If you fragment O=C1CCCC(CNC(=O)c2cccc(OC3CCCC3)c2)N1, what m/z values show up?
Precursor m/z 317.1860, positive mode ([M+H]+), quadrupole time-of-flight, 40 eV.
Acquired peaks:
Intense, over 30%: 121.0288 [C7H5O2+]
Moderate, 5 to 30%: 93.0338 [C6H5O+], 189.0917 [C12H13O2+], 231.1128 [C13H15N2O2+]
Faint, up to 5%: 112.0762 [C6H10NO+], 299.1754 [C18H23N2O2+]
Collision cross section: 187.5
